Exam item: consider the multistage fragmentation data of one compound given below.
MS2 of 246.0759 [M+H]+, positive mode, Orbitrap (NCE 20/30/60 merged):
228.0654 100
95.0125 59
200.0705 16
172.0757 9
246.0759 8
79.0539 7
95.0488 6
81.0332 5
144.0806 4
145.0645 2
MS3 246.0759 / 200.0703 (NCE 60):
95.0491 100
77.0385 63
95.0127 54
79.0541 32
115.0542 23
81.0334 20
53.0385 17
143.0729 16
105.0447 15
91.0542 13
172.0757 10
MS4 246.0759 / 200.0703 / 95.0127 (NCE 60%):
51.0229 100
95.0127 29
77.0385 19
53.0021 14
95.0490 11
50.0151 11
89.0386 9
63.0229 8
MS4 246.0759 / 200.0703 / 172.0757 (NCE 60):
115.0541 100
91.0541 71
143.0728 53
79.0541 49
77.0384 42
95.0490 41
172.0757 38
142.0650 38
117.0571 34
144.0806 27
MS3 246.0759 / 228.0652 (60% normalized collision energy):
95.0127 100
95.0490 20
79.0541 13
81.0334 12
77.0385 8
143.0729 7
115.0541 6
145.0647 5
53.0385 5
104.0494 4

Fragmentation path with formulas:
C13H12NO4+, minus CH2O2 gives C12H10NO2+, minus C7H7N gives C5H3O2+
C13H12NO4+, minus CH2O2 gives C12H10NO2+, minus CO gives C11H10NO+
C13H12NO4+, minus H2O gives C13H10NO3+
Proposed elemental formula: C13H11NO4
Structure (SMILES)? Cc1ccc(C(=O)O)cc1NC(=O)c1ccco1
